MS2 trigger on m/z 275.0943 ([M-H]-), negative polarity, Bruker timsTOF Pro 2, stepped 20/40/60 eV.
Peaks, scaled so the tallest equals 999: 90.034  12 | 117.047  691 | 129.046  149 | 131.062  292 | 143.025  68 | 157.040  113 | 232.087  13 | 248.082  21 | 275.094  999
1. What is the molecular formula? C16H12N4O
2. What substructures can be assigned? amide; nitrile; benzene ring; pyridine
3. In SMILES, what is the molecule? N#Cc1cccc(NC(=O)Cc2c[nH]c3ncccc23)c1
